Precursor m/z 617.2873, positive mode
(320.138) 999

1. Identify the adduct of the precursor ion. [2M+Na]+
2. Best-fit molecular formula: C14H20FN3O3
3. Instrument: Bruker timsTOF Pro 2
4. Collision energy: 20 eV
5. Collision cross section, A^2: 241.1
